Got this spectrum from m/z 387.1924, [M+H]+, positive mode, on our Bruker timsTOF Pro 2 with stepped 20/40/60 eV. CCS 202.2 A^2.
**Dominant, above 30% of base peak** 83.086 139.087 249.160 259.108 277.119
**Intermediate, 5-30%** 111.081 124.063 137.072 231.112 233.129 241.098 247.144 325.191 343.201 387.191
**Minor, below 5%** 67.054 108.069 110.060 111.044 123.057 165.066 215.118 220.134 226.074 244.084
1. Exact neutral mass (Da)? 386.1842
2. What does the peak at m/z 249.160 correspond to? C14H21N2O2+
3. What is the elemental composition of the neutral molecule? C21H26N2O5
4. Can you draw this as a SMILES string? COc1ccc(NC(=O)C2(C(=O)O)CC=CC2)cc1NC(=O)C1CCCCC1
